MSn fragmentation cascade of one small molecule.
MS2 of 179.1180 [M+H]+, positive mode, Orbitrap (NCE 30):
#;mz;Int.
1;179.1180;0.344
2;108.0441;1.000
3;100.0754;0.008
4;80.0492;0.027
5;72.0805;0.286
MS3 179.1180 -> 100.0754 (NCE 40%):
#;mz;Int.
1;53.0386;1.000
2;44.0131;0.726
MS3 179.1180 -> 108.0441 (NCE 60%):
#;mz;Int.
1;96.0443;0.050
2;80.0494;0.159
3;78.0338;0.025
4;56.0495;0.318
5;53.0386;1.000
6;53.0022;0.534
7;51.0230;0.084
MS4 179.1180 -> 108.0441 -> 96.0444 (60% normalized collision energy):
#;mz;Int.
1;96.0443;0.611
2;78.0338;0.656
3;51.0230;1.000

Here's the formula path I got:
C10H15N2O+ -(C5H5N)-> C5H10NO+
C10H15N2O+ -(C4H9N)-> C6H6NO+ -(C)-> C5H6NO+
Neutral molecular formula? C10H14N2O. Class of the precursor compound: Pyridines and derivatives / Pyridinecarboxylic acids and derivatives. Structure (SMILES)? CCN(CC)C(=O)c1cccnc1. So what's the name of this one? Nikethamide.
